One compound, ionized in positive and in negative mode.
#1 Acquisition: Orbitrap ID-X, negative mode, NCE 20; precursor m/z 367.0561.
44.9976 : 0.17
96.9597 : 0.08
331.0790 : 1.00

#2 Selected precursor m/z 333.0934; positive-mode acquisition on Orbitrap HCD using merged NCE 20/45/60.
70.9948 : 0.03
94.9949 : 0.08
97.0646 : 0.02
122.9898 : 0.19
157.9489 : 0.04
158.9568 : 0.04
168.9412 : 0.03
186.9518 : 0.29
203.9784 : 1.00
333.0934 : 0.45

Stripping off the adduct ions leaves 332.0867 from 367.0561 as [M+Cl]-; 332.0861 from 333.0934 as [M+H]+.
{"formula": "C13H20N2O4S2", "fragments": "from the [M+H]+ precursor, 203.9784 C6H6NO3S2+, 186.9518 C6H3O3S2+, 158.9568 C5H3O2S2+, 122.9898 C6H3OS+, 94.9949 C5H3S+", "name": "N,3-dimethyl-N-[(oxan-3-yl)methyl]-5-sulfamoylthiophene-2-carboxamide", "smiles": "Cc1cc(S(N)(=O)=O)sc1C(=O)N(C)CC1CCCOC1"}
